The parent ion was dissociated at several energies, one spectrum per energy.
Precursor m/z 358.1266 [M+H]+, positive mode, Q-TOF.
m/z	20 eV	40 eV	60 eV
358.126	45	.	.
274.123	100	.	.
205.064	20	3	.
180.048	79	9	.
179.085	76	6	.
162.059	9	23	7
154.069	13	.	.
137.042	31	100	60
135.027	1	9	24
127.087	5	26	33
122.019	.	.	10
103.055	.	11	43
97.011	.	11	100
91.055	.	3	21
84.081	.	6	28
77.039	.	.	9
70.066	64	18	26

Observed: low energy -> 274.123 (C11H20N3O3S+) base peak; high energy -> 97.011 (C5H5S+) base peak.
FRAGMENTS: 274.123 C11H20N3O3S+; 205.064 C7H13N2O3S+; 180.048 C9H10NOS+; 162.059 C6H12NO2S+; 154.069 C8H12NS+; 137.042 C8H9S+; 135.027 C8H7S+; 127.087 C6H11N2O+
FORMULA: C15H23N3O3S2
SMILES: CS(=O)(=O)N1CCCC1CNC(=O)N1CCCC1c1cccs1
